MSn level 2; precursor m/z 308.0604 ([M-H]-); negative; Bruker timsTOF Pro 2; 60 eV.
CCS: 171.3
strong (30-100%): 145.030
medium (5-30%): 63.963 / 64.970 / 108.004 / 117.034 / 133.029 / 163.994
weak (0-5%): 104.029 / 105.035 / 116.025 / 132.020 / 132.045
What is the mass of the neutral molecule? 309.0671. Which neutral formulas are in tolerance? C11H17Cl2F4N (+0.8 ppm), C14H15NO5S (+1.9 ppm), C7H10ClF2N9O (+3.8 ppm), C11H19NO5S2 (-9.0 ppm), C18H15NS2 (+10.0 ppm); 59 CHNOPSFCl formulas within 10 ppm. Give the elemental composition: C14H15NO5S. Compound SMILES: O=c1ccc2cc(S(=O)(=O)NCC3CCCO3)ccc2o1. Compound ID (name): 2-oxo-N-[(oxolan-2-yl)methyl]-2H-chromene-6-sulfonamide.
